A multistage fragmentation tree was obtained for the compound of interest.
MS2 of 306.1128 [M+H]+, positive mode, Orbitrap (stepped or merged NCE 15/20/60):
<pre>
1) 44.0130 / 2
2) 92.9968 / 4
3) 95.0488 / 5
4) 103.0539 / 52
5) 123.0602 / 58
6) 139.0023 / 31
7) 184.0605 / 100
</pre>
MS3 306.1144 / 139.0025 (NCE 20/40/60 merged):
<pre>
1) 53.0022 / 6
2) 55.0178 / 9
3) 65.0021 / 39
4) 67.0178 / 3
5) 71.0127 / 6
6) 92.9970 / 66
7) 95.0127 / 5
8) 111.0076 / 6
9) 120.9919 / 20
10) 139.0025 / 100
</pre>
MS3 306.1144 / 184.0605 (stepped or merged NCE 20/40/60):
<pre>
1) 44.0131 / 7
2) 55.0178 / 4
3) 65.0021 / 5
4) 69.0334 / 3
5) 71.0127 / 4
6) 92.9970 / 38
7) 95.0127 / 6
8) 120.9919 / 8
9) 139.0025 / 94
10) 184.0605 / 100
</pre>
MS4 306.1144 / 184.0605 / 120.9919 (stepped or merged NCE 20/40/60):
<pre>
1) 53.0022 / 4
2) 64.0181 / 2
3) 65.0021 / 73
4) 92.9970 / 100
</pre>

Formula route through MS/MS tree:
C16H17FNO4+, minus C10H14FN gives C6H3O4+
C16H17FNO4+, minus C8H7F gives C8H10NO4+, minus C2H9NO gives C6HO3+
Formula	C16H16FNO4
Smiles	CCN(C(=O)c1cc(C(=O)O)co1)C(C)c1ccc(F)cc1
